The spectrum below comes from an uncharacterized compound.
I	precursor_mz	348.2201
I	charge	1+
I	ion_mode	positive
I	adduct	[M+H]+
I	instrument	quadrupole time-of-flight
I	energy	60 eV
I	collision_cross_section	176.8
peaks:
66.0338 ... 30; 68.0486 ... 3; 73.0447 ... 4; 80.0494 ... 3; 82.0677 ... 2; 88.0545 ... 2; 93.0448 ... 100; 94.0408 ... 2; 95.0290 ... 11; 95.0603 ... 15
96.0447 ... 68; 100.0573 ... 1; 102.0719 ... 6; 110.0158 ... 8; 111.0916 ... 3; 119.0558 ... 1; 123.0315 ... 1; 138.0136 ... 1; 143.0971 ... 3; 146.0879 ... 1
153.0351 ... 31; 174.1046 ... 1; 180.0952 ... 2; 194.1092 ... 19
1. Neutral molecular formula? C18H26FN5O
2. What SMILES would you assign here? CCc1noc(C)c1CN(C)CC1CC(F)CN1Cc1cncnc1
